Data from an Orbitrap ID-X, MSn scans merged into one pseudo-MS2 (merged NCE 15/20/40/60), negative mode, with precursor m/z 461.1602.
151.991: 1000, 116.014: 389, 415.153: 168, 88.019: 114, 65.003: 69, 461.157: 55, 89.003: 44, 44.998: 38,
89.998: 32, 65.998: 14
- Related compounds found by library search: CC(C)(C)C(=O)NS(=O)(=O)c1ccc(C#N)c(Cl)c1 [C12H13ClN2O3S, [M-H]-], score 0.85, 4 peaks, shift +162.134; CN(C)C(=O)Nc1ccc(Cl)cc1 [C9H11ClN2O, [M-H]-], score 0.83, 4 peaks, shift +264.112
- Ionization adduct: [M+HCOO]-
- State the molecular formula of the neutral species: C21H25ClN4O3
- Product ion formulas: 415.153 C21H24ClN4O3-, 151.991 C7H3ClNO-, 116.014 C7H2NO-, 89.998 C5NO-, 89.003 C6HO-, 88.019 C6H2N-
- What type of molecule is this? Benzenoids / Phenol ethers
- Identify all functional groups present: amide, alcohol, nitrile, benzene ring, pyrazole, aryl chloride
- Structure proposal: CC1(C)C(NC(=O)c2cnn(CCO)c2)C(C)(C)C1Oc1ccc(C#N)c(Cl)c1
- Name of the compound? Androgen receptor antagonist 1
